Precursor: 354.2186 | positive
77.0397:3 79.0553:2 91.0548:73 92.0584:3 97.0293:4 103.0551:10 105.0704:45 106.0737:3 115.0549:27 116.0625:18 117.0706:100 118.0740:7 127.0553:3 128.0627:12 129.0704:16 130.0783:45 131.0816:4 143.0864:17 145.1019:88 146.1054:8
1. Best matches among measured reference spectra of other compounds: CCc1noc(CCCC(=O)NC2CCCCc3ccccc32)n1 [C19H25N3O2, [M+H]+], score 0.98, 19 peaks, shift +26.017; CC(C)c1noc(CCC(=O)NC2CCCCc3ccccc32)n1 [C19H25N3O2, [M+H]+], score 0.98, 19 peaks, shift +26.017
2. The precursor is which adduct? [M+H]+
3. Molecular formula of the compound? C21H27N3O2
4. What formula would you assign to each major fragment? 145.1019 C11H13+; 117.0706 C9H9+; 91.0548 C7H7+
5. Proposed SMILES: n1oc(C2OCCC2CNC2CC(C)(C)c3ccccc32)nc1C1CC1
6. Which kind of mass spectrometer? Bruker timsTOF Pro 2
7. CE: 60 eV
8. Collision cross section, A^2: 185.9
